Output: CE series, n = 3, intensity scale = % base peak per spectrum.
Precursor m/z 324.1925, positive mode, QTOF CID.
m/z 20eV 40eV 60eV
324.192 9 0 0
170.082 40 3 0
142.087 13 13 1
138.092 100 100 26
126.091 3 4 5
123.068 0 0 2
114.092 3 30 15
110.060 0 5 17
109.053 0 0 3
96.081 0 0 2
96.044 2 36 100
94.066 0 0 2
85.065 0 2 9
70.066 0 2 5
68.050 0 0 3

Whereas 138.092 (C8H12NO+) is the most intense fragment under gentle conditions, 96.044 (C5H6NO+) prevails under harsh ones.
{"adduct": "[M+H]+", "formula": "C16H25N3O4", "smiles": "CCCc1nc(C)c(CNC(=O)CN2CCCCC(O)C2=O)o1"}
